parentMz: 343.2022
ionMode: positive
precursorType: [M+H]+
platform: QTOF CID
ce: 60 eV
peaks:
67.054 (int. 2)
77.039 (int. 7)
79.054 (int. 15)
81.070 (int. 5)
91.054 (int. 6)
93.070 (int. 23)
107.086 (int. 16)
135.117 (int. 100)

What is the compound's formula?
C20H26N2O3
Identify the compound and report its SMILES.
Cc1cc(OCC(N)=O)ccc1NC(=O)C12CC3CC(CC(C3)C1)C2
